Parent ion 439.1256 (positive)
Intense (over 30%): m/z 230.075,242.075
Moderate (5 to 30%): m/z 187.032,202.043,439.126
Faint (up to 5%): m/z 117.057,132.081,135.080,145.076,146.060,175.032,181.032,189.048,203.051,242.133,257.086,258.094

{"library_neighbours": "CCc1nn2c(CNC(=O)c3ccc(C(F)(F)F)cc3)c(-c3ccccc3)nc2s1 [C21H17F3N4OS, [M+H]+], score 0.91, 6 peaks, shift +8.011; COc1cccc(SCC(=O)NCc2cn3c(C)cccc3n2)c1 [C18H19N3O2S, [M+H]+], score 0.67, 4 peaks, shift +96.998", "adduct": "[M+H]+", "formula": "C22H22N4O2S2", "name": "N-({2-ETHYL-6-PHENYLIMIDAZO[2,1-B][1,3,4]THIADIAZOL-5-YL}METHYL)-2,3-DIHYDRO-1H-INDENE-5-SULFONAMIDE", "smiles": "CCc1nn2c(CNS(=O)(=O)c3ccc4c(c3)CCC4)c(-c3ccccc3)nc2s1", "instrument": "Orbitrap ID-X", "collision_energy": "45% (normalized)"}
